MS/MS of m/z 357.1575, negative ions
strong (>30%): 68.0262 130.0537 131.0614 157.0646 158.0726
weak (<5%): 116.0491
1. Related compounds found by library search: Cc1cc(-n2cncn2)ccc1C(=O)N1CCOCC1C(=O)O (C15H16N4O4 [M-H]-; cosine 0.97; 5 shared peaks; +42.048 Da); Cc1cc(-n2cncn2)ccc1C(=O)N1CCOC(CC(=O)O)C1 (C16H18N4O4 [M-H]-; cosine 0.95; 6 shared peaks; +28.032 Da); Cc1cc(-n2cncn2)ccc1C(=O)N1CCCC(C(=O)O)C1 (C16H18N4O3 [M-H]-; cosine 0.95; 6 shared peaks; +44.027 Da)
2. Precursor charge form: [M-H]-
3. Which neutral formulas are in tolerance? C17H30Cl2F2O (+1.7 ppm), C18H22N4O4 (+1.9 ppm), C21H24ClFN2 (+10.0 ppm); 66 CHNOPSFCl formulas within 10 ppm
4. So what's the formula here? C18H22N4O4
5. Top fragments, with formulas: 158.0726 C9H8N3-; 68.0262 C2H2N3-
6. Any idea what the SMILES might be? Cc1cc(-n2cncn2)ccc1C(=O)N(CCC(=O)O)C1CCOCC1
7. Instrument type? Bruker timsTOF Pro 2
8. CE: 60 eV
9. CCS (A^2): 190.8
